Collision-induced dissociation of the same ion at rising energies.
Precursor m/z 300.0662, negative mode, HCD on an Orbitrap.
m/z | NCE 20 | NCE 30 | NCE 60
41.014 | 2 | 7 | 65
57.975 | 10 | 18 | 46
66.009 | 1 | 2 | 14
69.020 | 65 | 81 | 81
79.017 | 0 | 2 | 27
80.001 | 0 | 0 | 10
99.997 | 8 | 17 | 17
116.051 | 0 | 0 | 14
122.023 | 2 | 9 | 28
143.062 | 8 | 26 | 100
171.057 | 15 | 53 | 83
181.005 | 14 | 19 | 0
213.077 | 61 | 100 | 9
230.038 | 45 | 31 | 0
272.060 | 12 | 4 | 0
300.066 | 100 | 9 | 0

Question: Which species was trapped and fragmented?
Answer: [M-H]-
Question: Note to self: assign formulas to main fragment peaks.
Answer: 230.038 C11H8N3OS-; 122.023 C4H2N4O-; 116.051 C8H6N-; 99.997 C2H2N3S-; 79.017 C3HN3-; 69.020 CHN4-; 66.009 C2N3-
Question: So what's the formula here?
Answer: C12H11N7OS
Question: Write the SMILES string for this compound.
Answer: O=C(Nc1nncs1)C(Cc1ccccc1)n1cnnn1
